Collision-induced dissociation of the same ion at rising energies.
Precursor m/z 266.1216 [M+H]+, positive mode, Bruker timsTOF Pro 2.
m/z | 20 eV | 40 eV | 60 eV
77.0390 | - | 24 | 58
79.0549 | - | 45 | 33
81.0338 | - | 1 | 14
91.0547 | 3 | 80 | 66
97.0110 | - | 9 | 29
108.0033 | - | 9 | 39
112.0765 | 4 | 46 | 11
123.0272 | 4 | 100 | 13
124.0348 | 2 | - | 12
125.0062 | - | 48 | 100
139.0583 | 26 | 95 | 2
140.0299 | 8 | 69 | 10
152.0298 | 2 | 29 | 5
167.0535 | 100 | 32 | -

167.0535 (C9H11OS+) dominates at low energy and 125.0062 (C6H5OS+) at high energy.
1. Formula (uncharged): C14H19NO2S
2. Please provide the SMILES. CSc1ccc(OC(C)C(=O)NC2CC2C)cc1
